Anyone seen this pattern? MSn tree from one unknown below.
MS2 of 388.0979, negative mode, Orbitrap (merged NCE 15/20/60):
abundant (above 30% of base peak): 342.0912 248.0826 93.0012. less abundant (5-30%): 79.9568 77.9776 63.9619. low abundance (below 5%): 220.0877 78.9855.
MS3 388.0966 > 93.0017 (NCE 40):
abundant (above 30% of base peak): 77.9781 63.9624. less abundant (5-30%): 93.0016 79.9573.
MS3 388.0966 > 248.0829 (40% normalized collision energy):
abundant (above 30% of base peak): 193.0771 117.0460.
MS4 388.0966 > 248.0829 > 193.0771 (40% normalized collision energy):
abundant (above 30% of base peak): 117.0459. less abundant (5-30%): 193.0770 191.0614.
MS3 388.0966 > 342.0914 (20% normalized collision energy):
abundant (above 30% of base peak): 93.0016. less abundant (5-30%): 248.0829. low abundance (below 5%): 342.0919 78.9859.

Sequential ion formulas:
C18H18N3O5S- -(C16H13N3O3)-> C2H5O2S-
C18H18N3O5S- -(C3H8O4S)-> C15H10N3O- -(C2HNO)-> C13H9N2-
C18H18N3O5S- -(CH2O2)-> C17H16N3O3S-
Q: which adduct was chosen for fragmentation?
[M+HCOO]-
Based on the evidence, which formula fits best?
C17H17N3O3S
Q: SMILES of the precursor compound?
S(C)(=O)(=O)CC(=O)NCc1ccc(-n2cnc3ccccc32)cc1
